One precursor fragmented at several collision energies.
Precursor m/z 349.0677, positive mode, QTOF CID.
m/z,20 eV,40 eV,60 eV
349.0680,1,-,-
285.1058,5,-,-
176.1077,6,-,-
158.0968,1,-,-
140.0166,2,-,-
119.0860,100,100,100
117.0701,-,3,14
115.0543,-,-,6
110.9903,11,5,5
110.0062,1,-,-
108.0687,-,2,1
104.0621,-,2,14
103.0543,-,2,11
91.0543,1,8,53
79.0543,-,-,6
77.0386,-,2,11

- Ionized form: [M+H]+
- Exercise: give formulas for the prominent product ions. 119.0860 C9H11+, 117.0701 C9H9+, 104.0621 C8H8+, 103.0543 C8H7+, 91.0543 C7H7+, 77.0386 C6H5+
- Give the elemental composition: C16H16N2O3S2
- Identify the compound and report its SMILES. s1ccc(-c2nc(CS(=O)(=O)Cc3cc(C)cc(C)c3)no2)c1
